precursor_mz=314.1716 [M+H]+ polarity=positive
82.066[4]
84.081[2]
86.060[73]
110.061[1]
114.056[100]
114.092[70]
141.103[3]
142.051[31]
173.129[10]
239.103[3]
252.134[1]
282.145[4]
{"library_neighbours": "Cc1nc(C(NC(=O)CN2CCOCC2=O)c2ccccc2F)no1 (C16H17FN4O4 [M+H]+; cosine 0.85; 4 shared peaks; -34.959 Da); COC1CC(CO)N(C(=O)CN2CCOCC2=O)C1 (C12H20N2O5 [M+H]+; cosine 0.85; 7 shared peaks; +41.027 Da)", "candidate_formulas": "C15H27N3S2 (-1.0 ppm), C14H23N3O5 (+1.8 ppm), C17H22F3NO (-3.3 ppm), C12H28NO6P (-3.5 ppm), C12H28FN3OS2 (-4.7 ppm); 26 CHNOPSFCl formulas within 10 ppm", "formula": "C14H23N3O5", "fragments": "282.145 C13H20N3O4+, 173.129 C8H17N2O2+, 142.051 C6H8NO3+, 141.103 C7H13N2O+, 114.092 C6H12NO+, 114.056 C5H8NO2+, 86.060 C4H8NO+, 82.066 C5H8N+", "neutral_losses": "CH4O (methanol) to 282.145", "smiles": "CNC(=O)C1(COC)CCCN1C(=O)CN1CCOCC1=O", "name": "2-(methoxymethyl)-N-methyl-1-[2-(3-oxomorpholin-4-yl)acetyl]pyrrolidine-2-carboxamide", "instrument": "Bruker timsTOF Pro 2", "collision_energy": "40 eV", "ccs": "167.0"}
